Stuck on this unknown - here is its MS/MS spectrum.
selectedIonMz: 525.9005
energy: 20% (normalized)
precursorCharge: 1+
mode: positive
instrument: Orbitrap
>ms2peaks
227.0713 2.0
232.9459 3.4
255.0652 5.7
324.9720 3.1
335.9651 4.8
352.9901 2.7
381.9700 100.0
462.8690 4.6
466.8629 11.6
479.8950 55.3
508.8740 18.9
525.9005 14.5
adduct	[M+H]+
neutral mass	524.8934
precursor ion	C15H14I2NO4+
fragments	508.8740 C15H11I2O4+; 479.8950 C14H12I2NO2+; 462.8690 C14H9I2O2+; 381.9700 C15H11IO4+; 335.9651 C14H9IO2+; 324.9720 C13H10IO2+; 255.0652 C15H11O4+; 232.9459 C7H6IO+
neutral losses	H3N (ammonia) to 508.8740; CH2O2 (formic acid (or H2O + CO)) to 479.8950
formula	C15H13I2NO4
rdbe	9
class	Organic acids and derivatives > Carboxylic acids and derivatives > Amino acids, peptides, and analogues
np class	Amino acids and Peptides; Small peptides
groups	carboxylic acid, phenol, primary amine, benzene ring
smiles	Ic1cc(Oc2ccc(CC(N)C(=O)O)cc2I)ccc1O
name	3,3'-Diiodo-L-thyronine
main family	Hominidae
